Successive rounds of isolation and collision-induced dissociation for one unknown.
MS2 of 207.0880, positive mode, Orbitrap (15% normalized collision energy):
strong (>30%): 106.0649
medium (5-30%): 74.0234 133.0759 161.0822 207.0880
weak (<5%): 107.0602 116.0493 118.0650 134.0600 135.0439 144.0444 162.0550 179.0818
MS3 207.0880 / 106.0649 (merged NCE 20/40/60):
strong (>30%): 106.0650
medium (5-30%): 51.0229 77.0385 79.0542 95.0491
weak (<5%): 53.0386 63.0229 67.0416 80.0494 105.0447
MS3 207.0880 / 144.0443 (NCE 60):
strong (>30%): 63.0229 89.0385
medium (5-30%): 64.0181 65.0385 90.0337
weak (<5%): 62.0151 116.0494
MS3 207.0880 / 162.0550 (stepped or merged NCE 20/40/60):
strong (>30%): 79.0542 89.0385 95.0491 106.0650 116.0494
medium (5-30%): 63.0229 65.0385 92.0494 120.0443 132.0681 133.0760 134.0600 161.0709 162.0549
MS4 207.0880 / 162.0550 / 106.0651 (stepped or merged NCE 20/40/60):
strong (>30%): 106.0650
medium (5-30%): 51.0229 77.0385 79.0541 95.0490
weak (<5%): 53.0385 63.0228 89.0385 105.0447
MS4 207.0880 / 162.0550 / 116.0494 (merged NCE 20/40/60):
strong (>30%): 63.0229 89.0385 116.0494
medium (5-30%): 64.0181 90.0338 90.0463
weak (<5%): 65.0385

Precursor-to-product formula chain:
C9H11N4O2+, minus H5N3O gives C9H6NO+
C9H11N4O2+, minus H3N3 gives C9H8NO2+, minus C2O2 gives C7H8N+
C9H11N4O2+, minus H3N3 gives C9H8NO2+, minus CH2O2 gives C8H6N+
1. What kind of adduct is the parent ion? [M+H]+
2. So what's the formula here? C9H10N4O2
3. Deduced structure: C(=O)(O)C(N)Cc1ccc(N=[N+]=[N-])cc1
4. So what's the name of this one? 4-Azido-L-phenylalanine
